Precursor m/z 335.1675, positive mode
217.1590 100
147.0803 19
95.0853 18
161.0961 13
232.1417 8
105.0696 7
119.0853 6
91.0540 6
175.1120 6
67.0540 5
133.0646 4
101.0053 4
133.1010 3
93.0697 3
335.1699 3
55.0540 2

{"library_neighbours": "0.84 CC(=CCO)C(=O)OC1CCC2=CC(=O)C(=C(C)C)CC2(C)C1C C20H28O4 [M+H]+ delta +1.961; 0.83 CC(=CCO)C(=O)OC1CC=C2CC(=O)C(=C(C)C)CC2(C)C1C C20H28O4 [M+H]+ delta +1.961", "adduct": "[M+H]+", "formula": "C19H26O3S", "class": "Sesquiterpenoids", "np_class": "Terpenoids / Sesquiterpenoids", "smiles": "O=C(C=CSC)OC1CCC2=CC(=O)C(=C(C)C)CC2(C)C1C", "name": "Ues7BS5jmk", "main_family": "Asteraceae", "instrument": "Orbitrap ID-X", "collision_energy": "merged NCE 15/20/60"}
